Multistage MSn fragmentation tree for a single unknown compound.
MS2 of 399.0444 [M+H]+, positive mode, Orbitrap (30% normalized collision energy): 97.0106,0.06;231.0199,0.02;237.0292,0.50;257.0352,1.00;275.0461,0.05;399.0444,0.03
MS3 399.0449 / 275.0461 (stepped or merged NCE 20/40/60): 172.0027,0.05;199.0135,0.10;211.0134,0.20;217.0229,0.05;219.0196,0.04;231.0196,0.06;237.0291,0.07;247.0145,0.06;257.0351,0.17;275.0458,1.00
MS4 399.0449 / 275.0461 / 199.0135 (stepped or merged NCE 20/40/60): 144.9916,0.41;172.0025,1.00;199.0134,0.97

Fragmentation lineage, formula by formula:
C17H14F3N2O2S2+, minus C6H4OS gives C11H10F3N2OS+, minus C3H5FO gives C8H5F2N2S+
1. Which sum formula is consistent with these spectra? C17H13F3N2O2S2
2. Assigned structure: O=C(Cc1cccs1)OC1CN(c2nc3c(C(F)(F)F)cccc3s2)C1
